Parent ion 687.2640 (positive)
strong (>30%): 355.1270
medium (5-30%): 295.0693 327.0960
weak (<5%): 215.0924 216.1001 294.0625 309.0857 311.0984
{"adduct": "[2M+Na]+", "neutral_mass": "332.1372", "formula": "C17H20N2O5", "precursor_ion": "C34H40N4NaO10+", "fragments": "355.1270 C17H20N2NaO5+; 327.0960 C15H16N2NaO5+; 309.0857 C15H14N2NaO4+; 295.0693 C14H12N2NaO4+; 216.1001 C11H15NNaO2+", "smiles": "c1c(OC)cc(OC)c2c1CCCN2C(=O)c1coc(OCC)n1", "instrument": "Bruker timsTOF Pro 2", "collision_energy": "60 eV", "ccs": "264.0"}
